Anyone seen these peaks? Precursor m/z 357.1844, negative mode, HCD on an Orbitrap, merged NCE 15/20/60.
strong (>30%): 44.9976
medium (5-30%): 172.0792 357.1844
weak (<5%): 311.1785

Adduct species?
[M+HCOO]-
Composition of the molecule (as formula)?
C16H28N2O2S
Output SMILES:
O=C(CCSCCC(=O)NC1CCCC1)NC1CCCC1
